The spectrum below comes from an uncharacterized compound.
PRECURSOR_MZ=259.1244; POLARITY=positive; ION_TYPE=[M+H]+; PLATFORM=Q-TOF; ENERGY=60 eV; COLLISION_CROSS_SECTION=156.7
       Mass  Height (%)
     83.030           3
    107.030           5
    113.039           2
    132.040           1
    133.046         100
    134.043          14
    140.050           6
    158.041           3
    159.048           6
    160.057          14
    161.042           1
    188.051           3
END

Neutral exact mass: 258.1168. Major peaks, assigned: 188.051 C11H7FNO+, 160.057 C10H7FN+, 159.048 C10H6FN+, 158.041 C10H5FN+. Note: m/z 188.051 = C11H7FNO+. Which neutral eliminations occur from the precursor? C4H9N (pyrrolidine) to 188.051. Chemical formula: C15H15FN2O. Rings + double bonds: 9. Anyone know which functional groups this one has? amide; benzene ring; pyrrolidine; aryl fluoride. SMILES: O=C(c1c[nH]cc1-c1ccc(F)cc1)N1CCCC1.
